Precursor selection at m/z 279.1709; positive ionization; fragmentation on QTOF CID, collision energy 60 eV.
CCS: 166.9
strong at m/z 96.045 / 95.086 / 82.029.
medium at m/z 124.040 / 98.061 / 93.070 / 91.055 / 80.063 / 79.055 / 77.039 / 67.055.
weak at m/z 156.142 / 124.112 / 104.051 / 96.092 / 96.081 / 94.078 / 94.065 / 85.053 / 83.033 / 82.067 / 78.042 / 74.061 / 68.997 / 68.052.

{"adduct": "[M+H]+", "fragments": "124.040 C6H6NO2+, 96.045 C5H6NO+, 95.086 C7H11+, 93.070 C7H9+, 82.029 C4H4NO+", "formula": "C15H22N2O3", "smiles": "Cc1cc(CC(=O)N2CCOC3(CCCCC3)C2)on1", "name": "2-(3-methyl-1,2-oxazol-5-yl)-1-{1-oxa-4-azaspiro[5.5]undecan-4-yl}ethan-1-one"}
